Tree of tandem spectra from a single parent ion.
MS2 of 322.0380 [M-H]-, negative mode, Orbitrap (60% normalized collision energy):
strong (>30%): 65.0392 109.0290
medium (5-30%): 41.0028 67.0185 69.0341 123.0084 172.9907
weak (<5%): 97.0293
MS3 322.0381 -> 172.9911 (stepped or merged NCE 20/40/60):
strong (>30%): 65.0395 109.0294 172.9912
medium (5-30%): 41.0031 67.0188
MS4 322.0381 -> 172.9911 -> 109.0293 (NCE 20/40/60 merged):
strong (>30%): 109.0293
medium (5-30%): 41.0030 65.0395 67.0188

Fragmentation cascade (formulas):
C14H12NO6S- -(C8H7NO2)-> C6H5O4S- -(O2S)-> C6H5O2-
{"formula": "C14H13NO6S", "smiles": "O=S(=O)(c1ccc(O)cc1O)N1Cc2cc(O)cc(O)c2C1", "name": "PS10"}
